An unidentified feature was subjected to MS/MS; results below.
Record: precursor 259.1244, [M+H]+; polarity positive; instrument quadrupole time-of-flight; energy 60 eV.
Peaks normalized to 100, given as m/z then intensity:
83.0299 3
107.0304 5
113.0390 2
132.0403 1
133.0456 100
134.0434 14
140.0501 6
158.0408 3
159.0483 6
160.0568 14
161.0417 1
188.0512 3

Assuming [M+H]+, subtracting the adduct gives 259.1244 - 1.0073 = 258.1171 Da for the neutral.
Accurate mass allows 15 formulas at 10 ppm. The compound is C15H15FN2O (+1.1 ppm, 9 rings plus double bonds).
Given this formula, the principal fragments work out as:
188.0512 C11H7FNO+, loss of pyrrolidine (C4H9N)
160.0568 C10H7FN+, loss of C5H9NO
159.0483 C10H6FN+, loss of C5H10NO
158.0408 C10H5FN+, loss of C5H11NO
Substructure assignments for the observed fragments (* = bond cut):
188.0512 *C(=O)c1c[nH]cc1-c1ccc(F)cc1
160.0568 *c1c[nH]cc1-c1ccc(F)cc1
159.0483 *c1c[nH]cc1-c1ccc(F)cc1
158.0408 *c1c[nH]cc1-c1ccc(F)cc1
The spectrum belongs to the C15H15FN2O compound O=C(c1c[nH]cc1-c1ccc(F)cc1)N1CCCC1.
